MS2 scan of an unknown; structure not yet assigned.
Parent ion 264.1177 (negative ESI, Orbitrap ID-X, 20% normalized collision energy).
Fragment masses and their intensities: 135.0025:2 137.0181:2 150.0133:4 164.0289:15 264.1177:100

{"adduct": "[M-H]-", "formula": "C13H19N3OS", "name": "4,4-dimethyl-1-({thieno[3,2-d]pyrimidin-4-yl}amino)pentan-2-ol", "smiles": "CC(C)(C)CC(O)CNc1ncnc2ccsc12"}
